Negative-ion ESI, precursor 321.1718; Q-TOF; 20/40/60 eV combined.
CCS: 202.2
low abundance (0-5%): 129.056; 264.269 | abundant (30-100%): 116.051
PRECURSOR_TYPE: [M-H-H2O]-. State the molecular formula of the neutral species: C19H24N4O2. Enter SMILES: CCCc1cc(C(=O)NCc2cccc(N3CCCCC3=O)c2)[nH]n1.
